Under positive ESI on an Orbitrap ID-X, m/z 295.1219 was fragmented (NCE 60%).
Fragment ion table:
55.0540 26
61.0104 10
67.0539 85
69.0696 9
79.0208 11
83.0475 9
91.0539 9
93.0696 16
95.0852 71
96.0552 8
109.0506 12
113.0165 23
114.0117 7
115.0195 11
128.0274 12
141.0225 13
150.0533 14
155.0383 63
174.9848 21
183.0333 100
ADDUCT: [M+H]+
FORMULA: C13H18N4O2S
SMILES: CC1CC(Nc2ncc3c(n2)SCC(=O)N3)CCC1O
